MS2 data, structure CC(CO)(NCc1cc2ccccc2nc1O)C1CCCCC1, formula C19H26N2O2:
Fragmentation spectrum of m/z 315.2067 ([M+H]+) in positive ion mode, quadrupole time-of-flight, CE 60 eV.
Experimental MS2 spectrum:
SMALL, ≤ 5 %: 77.038, 79.054. MEDIUM, 5–30 %: 103.054, 115.054, 128.050, 81.070. LARGE, > 30 %: 130.065, 158.060.
CCS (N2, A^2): 179.5
